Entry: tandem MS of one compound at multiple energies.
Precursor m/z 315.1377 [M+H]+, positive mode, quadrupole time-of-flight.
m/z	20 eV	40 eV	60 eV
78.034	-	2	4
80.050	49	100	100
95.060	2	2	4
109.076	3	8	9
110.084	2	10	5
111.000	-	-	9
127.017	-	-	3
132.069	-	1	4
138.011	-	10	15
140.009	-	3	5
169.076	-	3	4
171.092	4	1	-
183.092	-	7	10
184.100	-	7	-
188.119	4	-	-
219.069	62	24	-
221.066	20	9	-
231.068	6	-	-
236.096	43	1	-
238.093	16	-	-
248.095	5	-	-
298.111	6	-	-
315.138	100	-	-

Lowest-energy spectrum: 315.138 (C17H20ClN4+) on top. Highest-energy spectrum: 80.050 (C5H6N+) on top.
- Can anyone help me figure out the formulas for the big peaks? 236.096 C12H15ClN3+; 219.069 C12H12ClN2+; 183.092 C12H11N2+; 110.084 C6H10N2+; 80.050 C5H6N+
- What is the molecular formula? C17H19ClN4
- Output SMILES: CC(C)c1c(NCc2cc[nH]c2)cnn1-c1ccccc1Cl
